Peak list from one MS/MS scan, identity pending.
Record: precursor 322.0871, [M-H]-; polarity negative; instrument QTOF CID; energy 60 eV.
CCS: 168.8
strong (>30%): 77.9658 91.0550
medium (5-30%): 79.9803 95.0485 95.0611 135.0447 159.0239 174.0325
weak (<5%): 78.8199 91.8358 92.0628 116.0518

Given [M-H]-, one obtains M = 322.0871 + 1.0073 = 323.0944 Da.
Within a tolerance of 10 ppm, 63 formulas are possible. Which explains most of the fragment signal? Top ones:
C13H15FN5O2P -1.1 ppm, 96%
C14H17N3O4S +1.2 ppm, 96%
C11H18FN3O5S -2.3 ppm, 99%
C9H18ClN7O2S +3.9 ppm, 99%
C10H16F2N5O3P -4.7 ppm, 99%
Tied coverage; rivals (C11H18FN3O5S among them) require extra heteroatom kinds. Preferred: C14H17N3O4S, +1.2 ppm, RDBE 8.
Assigned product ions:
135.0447 C8H7O2-, loss of C6H9N3O2S
95.0611 C5H7N2-, loss of C9H9NO4S
95.0485 C6H7O-, loss of C8H9N3O3S
91.0550 C7H7-, loss of C7H9N3O4S
79.9803 H2NO2S-, loss of C14H14N2O2
77.9658 NO2S-, loss of C14H16N2O2
Each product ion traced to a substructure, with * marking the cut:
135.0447 *Cc1ccc(C(=O)O)cc1
95.0611 *c1c(C)cnn1C
91.0550 *Cc1ccc(*)cc1
79.9803 *NS(*)(=O)=O
Final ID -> c1cc(CCNS(=O)(=O)c2c(C)cnn2C)ccc1C(=O)O | C14H17N3O4S
